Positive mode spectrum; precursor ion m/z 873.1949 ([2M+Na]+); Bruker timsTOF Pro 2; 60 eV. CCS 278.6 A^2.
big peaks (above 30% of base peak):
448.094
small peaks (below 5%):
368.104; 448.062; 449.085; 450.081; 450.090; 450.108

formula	C21H19N3O5S
smiles	n1(CC(=O)NC(CS(C)(=O)=O)c2ccccc2)cnc2c(oc3ccccc32)c1=O
